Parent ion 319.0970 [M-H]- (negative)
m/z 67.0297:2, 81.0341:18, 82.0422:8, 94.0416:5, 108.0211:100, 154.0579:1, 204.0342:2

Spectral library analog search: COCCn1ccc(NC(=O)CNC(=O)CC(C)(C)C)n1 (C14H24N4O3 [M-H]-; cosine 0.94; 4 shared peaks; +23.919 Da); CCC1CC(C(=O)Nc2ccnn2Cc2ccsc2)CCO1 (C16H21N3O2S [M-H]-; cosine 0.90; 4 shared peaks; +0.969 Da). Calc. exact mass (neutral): 320.1040. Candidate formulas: C15H17ClN4O2 (+0.9 ppm), C15H25ClOS2 (+2.3 ppm), C13H16N6O2S (-4.0 ppm); 72 CHNOPSFCl formulas within 10 ppm. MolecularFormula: C15H17ClN4O2. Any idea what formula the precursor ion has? C15H16ClN4O2-. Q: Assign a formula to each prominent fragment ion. 108.0211 C4H2N3O-, 82.0422 C3H4N3-, 81.0341 C5H5O-. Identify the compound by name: N-{1-[(4-chlorophenyl)methyl]-1H-pyrazol-5-yl}morpholine-2-carboxamide. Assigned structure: O=C(Nc1ccnn1Cc1ccc(Cl)cc1)C1CNCCO1. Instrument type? Bruker timsTOF Pro 2. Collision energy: 60 eV. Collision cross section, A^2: 175.4.
